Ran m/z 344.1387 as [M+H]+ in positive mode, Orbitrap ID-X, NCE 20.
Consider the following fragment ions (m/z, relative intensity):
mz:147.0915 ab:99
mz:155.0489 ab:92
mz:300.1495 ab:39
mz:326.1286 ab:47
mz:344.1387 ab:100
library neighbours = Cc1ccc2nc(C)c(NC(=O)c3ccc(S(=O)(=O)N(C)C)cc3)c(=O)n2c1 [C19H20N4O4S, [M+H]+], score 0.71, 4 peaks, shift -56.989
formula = C21H17N3O2
fragments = 326.1286 C21H16N3O+, 300.1495 C20H18N3+, 155.0489 C11H7O+, 147.0915 C9H11N2+
smiles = Cc1nc2cccc(C)n2c(=O)c1NC(=O)c1ccc2ccccc2c1
